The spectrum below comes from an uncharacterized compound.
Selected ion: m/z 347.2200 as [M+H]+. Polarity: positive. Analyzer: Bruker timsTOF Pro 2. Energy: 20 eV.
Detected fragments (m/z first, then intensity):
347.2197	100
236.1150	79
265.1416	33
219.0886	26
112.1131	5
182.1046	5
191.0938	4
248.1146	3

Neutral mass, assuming [M+H]+: 347.2200 - 1.0073 = 346.2127 Da.
Formula: C17H26N6O2, +2.9 ppm, RDBE 8 (one of 28 candidates at 10 ppm).
MS2 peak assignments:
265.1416 C11H17N6O2+, loss of C6H10
236.1150 C10H14N5O2+, loss of C7H13N
219.0886 C10H11N4O2+, loss of C7H16N2
191.0938 C9H11N4O+, loss of C8H16N2O
182.1046 C7H12N5O+, loss of C10H15NO
112.1131 C7H14N+, loss of C10H13N5O2
Pieces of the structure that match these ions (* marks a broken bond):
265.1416 *N1CC(C(=O)N2Cc3nnc(C)n3CC2C(N)=O)C1
182.1046 *N1Cc2nnc(C)n2CC1C(N)=O
The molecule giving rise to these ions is Cc1nnc2n1CC(C(N)=O)N(C(=O)C1CN(C3CCCCC3)C1)C2 (C17H26N6O2).
